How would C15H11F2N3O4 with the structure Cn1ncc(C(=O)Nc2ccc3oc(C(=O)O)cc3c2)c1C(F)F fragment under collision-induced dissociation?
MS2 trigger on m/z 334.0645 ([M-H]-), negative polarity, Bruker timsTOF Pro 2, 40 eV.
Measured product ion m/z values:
91.0299 18
111.0357 23
131.0418 36
142.0298 86
158.0244 100
161.0236 13
180.0330 19
181.0391 11
195.0567 17
209.0363 23
222.0682 21
250.0613 16
CCS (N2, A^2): 196.2
